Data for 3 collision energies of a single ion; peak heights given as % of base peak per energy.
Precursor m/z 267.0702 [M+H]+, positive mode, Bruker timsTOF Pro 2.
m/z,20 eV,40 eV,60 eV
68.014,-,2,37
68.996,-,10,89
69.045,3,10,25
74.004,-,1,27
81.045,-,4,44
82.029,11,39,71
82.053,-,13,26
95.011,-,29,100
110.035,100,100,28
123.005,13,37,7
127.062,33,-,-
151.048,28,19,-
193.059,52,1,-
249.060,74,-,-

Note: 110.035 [C4H4N3O+] is the top peak at low CE, replaced by 95.011 [C3H2F3+] once the energy is high.
Question: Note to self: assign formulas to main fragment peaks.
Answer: 249.060 C8H8F3N4O2+; 123.005 C4H2F3O+; 110.035 C4H4N3O+; 95.011 C3H2F3+; 68.996 C3HO2+
Question: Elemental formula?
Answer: C8H9F3N4O3
Question: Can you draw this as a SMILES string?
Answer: Cn1cc(C(=O)NC(CC(=O)O)C(F)(F)F)nn1
